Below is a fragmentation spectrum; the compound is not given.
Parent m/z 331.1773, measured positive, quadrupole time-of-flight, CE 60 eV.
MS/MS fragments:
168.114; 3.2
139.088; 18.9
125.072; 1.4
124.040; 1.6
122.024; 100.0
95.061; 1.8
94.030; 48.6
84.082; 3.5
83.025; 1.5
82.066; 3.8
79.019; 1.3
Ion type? [M+H]+
Uncharged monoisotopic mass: 330.1692
Which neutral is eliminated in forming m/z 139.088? C10H12N2O2
Which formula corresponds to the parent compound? C17H22N4O3
Enter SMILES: Cc1noc(C2CCCN(C(=O)c3ccc(OC(C)C)nc3)C2)n1
